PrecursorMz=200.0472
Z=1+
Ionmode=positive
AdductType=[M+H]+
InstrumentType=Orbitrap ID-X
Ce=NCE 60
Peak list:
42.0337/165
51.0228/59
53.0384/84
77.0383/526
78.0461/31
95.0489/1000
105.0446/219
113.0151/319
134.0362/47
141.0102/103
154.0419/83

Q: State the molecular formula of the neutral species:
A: C9H10ClNO2
Q: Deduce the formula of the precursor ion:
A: C9H11ClNO2+
Q: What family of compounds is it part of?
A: Organic acids and derivatives / Carboxylic acids and derivatives
Q: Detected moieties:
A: carboxylic acid, secondary amine, benzene ring, aryl chloride
Q: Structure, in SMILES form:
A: CNC(C(=O)O)c1ccccc1Cl
Q: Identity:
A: (R)-2-(2-Chlorophenyl)-2-(methylamino)acetic acid
